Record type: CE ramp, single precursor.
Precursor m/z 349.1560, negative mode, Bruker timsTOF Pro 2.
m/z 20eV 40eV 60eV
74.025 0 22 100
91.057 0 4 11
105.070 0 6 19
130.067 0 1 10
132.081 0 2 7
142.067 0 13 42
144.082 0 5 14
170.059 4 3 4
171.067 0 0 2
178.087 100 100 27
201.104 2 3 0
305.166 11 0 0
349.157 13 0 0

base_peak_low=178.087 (C10H12NO2-); base_peak_high=74.025 (C2H4NO2-)
Ionized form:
[M-H]-
Fragment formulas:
305.166 C20H21N2O-, 178.087 C10H12NO2-, 144.082 C10H10N-, 142.067 C10H8N-, 130.067 C9H8N-, 105.070 C8H9-, 74.025 C2H4NO2-
Provide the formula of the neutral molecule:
C21H22N2O3
Structure, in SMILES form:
Cc1ccccc1CN(CC(=O)O)C(=O)Cc1c[nH]c2cccc(C)c12
